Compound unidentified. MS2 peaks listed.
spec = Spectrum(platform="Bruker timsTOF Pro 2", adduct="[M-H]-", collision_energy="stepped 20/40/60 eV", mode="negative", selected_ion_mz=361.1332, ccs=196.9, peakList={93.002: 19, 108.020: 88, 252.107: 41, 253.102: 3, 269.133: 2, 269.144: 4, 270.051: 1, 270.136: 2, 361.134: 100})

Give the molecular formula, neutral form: C17H22N4O3S. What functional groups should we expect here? amide; sulfonamide; benzene ring; piperidine; pyrazole. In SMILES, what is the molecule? CCS(=O)(=O)N1CCC(C(=O)Nc2cn[nH]c2)(c2ccccc2)CC1. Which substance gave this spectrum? 1-(ethanesulfonyl)-4-phenyl-N-(1H-pyrazol-4-yl)piperidine-4-carboxamide.
